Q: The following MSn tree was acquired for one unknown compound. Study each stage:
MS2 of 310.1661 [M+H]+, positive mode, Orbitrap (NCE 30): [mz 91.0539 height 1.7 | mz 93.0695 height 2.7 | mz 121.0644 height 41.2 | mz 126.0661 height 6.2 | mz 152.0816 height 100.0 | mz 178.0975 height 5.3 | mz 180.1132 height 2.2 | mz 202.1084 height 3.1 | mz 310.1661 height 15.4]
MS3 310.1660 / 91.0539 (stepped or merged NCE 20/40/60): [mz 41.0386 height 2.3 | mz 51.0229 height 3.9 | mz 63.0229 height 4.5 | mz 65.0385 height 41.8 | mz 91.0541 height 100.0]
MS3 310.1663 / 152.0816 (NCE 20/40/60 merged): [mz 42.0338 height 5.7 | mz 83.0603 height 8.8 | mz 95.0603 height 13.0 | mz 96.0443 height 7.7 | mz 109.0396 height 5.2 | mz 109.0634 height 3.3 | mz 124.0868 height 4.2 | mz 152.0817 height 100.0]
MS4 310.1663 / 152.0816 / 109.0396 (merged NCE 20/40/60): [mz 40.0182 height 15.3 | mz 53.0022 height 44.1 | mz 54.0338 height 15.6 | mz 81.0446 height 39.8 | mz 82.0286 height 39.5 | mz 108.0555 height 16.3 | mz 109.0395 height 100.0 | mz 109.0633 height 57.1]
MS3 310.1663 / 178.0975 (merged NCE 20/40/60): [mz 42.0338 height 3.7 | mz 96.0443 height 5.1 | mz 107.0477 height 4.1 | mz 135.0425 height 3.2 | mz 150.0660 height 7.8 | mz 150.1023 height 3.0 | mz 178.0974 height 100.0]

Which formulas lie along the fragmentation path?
C17H20N5O+, minus C10H13N5O gives C7H7+
C17H20N5O+, minus C10H10N2 gives C7H10N3O+, minus C2H5N gives C5H5N2O+
C17H20N5O+, minus C8H8N2 gives C9H12N3O+
1. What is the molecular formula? C17H19N5O
2. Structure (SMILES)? COc1ccnc(N2CCN(Cc3ccc(C#N)cc3)CC2)n1
3. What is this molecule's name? 4-{[4-(4-methoxypyrimidin-2-yl)piperazin-1-yl]methyl}benzonitrile
